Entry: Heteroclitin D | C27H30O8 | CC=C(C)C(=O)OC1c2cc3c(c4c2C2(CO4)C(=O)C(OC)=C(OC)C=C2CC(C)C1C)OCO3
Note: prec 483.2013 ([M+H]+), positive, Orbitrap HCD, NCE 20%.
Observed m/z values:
383.1493 100 C22H23O6+
355.1541 64 C21H23O5+
353.1378 2 C21H21O5+
351.1227 6 C21H19O5+
325.1442 7 C20H21O4+
323.1280 39 C20H19O4+
313.0714 7 C17H13O6+
299.0918 4 C17H15O5+
293.1183 2 C19H17O3+
291.1025 4 C19H15O3+
281.0816 5 C17H13O4+
281.0446 3 C16H9O5+
267.1018 14 C17H15O3+
181.0862 3 C10H13O3+
179.0706 24 C10H11O3+
167.0705 2 C9H11O3+
151.0755 5 C9H11O2+
151.0390 2 C8H7O3+
75.0441 4
59.0492 3 C3H7O+
